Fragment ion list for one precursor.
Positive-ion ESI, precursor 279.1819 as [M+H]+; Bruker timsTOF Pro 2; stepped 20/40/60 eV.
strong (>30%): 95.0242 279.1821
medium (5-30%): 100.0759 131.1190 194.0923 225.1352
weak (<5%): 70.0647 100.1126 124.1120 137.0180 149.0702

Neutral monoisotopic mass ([M+H]+): 279.1819 - 1.0073 = 278.1746 Da
Q: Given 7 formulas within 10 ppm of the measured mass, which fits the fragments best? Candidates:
C14H22N4O2 +1.2 ppm, 98%
C9H23ClN8 +4.3 ppm, 76%
C12H27N2O3P -4.7 ppm, 61%
C9H23ClN8 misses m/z 131.1190; C14H22N4O2 gets it as C6H15N2O+.
C14H22N4O2 explains the most fragment signal, so it is taken as the formula (+1.2 ppm, 6 rings plus double bonds).
Fragment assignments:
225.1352 C10H17N4O2+, loss of C4H6
194.0923 C9H12N3O2+, loss of C5H11N
149.0702 C8H9N2O+, loss of C6H14N2O
131.1190 C6H15N2O+, loss of C8H8N2O
124.1120 C8H14N+, loss of C6H9N3O2
100.0759 C5H10NO+, loss of C9H13N3O; methylene-morpholinium
95.0242 C4H3N2O+, loss of C10H20N2O
These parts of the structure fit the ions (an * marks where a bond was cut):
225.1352 *N(C)CC1CN(C(=O)c2cn[nH]c2)CCO1
194.0923 *CC1CN(C(=O)c2cn[nH]c2)CCO1
131.1190 *N(C)CC1CN(*)CCO1
124.1120 *CC(*)CN(C)CC1CC1
The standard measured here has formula C14H22N4O2 and structure CN(CC1CC1)CC1CN(C(=O)c2cn[nH]c2)CCO1.
